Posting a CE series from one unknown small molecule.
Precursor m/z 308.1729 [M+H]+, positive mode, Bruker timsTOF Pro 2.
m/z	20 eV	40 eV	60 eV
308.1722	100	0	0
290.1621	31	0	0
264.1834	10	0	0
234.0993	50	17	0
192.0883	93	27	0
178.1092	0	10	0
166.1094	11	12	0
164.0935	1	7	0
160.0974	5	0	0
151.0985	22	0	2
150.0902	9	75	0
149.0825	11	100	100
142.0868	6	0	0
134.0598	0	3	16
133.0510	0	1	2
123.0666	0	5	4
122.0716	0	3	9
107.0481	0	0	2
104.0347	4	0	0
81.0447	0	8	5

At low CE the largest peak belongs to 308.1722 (C14H22N5O3+); by high CE, 149.0825 (C7H9N4+) is largest.
formula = C14H21N5O3
smiles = CCc1nn(C)c2[nH]nc(NC(=O)C(C(=O)O)C(C)(C)C)c12
name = 2-({4-ethyl-6-methyl-1H,6H-[1,2]diazolo[3,4-c]pyrazol-3-yl}carbamoyl)-3,3-dimethylbutanoic acid
